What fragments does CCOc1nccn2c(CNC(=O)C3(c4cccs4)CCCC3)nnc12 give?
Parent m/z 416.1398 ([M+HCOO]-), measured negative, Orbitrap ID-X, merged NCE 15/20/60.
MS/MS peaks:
ProductMz	RA %	Ion
44.998	10
64.006	4
91.017	2
92.025	3
134.023	11	C5H2N4O-
190.036	3	C7H4N5O2-
218.068	4	C9H8N5O2-
370.134	100	C18H20N5O2S-
